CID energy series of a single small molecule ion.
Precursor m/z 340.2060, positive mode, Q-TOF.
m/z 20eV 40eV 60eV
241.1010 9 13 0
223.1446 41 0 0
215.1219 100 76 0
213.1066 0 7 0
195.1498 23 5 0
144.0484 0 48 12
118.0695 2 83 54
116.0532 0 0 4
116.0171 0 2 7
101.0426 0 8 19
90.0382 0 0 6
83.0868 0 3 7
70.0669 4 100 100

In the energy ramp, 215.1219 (C10H19N2OS+) starts as the base peak and 70.0669 (C4H8N+) ends as it.
- What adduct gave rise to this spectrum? [M+H]+
- Best-fit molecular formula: C17H29N3O2S
- Which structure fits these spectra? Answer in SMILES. O=C(C1CCCN1C(=O)NC1CCCCC1)N1CCCSCC1
- Identify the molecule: N-cyclohexyl-2-(1,4-thiazepane-4-carbonyl)pyrrolidine-1-carboxamide
